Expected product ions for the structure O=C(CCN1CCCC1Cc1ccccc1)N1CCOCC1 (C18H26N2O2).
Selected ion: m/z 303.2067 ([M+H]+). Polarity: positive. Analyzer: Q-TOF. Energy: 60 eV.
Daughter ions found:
70.066	6
82.066	7
91.055	100
105.070	8
115.055	7
117.070	9
129.071	4
174.128	9
Collision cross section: 171.6
